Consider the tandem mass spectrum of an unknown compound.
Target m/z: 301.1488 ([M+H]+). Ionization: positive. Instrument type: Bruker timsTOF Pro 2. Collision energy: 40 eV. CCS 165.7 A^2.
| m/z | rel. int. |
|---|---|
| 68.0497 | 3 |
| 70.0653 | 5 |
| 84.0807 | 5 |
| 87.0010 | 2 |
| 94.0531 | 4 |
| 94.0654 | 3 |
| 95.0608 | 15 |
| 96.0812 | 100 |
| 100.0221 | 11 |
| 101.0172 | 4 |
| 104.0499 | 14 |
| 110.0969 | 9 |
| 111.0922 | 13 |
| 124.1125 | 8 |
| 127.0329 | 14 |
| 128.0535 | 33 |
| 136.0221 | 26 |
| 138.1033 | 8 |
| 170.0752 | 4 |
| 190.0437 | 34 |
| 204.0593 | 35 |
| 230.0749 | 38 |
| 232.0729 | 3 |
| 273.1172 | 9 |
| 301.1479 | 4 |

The [M+H]+ assignment implies a neutral mass of 301.1488 - 1.0073 = 300.1415 Da.
There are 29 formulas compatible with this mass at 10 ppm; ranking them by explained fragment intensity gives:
C16H20N4S +2.2 ppm, 99%
C15H22ClFN2O +3.5 ppm, 78%
C14H22FN2O2P +4.1 ppm, 75%
C13H21FN4OS -1.6 ppm, 70%
C13H24N4S2 -9.0 ppm, 70%
Scoring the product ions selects C16H20N4S (mass error +2.2 ppm, RDBE 9).
Major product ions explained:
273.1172 C14H17N4S+, loss of ethylene (C2H4)
230.0749 C12H12N3S+, loss of pyrrolidine (C4H9N)
204.0593 C10H10N3S+, loss of C6H11N
190.0437 C9H8N3S+, loss of C7H13N
124.1125 C8H14N+, loss of C8H7N3S
111.0922 C6H11N2+, loss of C10H10N2S
110.0969 C7H12N+, loss of C9H9N3S
96.0812 C6H10N+, loss of C10H11N3S
95.0608 C5H7N2+, loss of C11H14N2S
Substructure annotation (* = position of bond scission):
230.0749 *C1CCN(c2nc(-c3ccccc3)ns2)C1
124.1125 *CCC(C*)N1CCCC1
So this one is 1'-(3-phenyl-1,2,4-thiadiazol-5-yl)-1,3'-bipyrrolidine, C16H20N4S, with SMILES c1ccc(-c2nsc(N3CCC(N4CCCC4)C3)n2)cc1.
